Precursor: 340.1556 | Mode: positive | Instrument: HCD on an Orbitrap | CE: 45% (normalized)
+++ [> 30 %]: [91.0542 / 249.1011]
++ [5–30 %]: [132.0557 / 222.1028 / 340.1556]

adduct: [M+H]+
formula: C21H17N5
groups: aniline nitrogen; benzene ring; imidazole
smiles: c1ccc(Cn2c3ccccc3n3c(Nc4ccccc4)nnc23)cc1
